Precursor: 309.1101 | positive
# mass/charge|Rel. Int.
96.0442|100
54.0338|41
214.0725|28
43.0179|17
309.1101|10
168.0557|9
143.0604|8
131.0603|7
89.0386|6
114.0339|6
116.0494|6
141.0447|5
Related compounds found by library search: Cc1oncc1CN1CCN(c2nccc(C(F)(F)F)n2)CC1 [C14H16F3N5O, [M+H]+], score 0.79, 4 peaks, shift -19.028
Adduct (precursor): [M+H]+
Assigned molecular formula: C15H12N6O2
Main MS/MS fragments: 214.0725 C10H8N5O+; 96.0442 C5H6NO+; 54.0338 C3H4N+
What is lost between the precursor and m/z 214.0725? C5H5NO
Elucidated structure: Cc1cnc(Cn2cnc3c(nnn3-c3ccccc3)c2=O)o1
MS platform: Orbitrap ID-X, MSn scans merged into one pseudo-MS2
Collision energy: NCE 20/30/40/60 merged
